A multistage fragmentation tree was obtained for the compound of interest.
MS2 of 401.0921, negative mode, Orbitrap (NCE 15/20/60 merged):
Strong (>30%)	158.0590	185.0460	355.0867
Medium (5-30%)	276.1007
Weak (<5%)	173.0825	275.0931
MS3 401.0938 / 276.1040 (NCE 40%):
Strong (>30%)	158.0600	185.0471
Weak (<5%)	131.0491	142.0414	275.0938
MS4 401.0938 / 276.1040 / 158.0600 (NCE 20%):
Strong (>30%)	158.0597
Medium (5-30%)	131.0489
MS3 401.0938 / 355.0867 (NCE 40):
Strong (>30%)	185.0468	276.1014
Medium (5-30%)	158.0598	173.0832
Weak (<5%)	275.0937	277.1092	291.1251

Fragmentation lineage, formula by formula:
C18H17N4O5S-, minus CH2O2 gives C17H15N4O3S-
1. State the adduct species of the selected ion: [M+HCOO]-
2. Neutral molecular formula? C17H16N4O3S
3. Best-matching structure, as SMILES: CS(=O)(=O)Cc1ccc(C(=O)Nc2cccc(-c3ncn[nH]3)c2)cc1
